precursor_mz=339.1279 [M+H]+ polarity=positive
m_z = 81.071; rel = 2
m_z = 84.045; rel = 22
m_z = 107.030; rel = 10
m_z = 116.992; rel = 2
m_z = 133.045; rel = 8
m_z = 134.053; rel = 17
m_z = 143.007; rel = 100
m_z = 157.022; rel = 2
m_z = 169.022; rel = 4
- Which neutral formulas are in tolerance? C12H17F3N4O4 (+1.3 ppm), C17H20ClFN2O2 (+2.6 ppm), C15H16F2N4O3 (+4.7 ppm); 72 CHNOPSFCl formulas within 10 ppm
- Which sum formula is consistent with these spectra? C17H20ClFN2O2
- Which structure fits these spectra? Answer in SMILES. O=C1CCC(C(=O)NCC2(c3cccc(Cl)c3F)CCCC2)N1
- Instrument: Bruker timsTOF Pro 2
- CE: 60 eV
- Collision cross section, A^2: 170.3
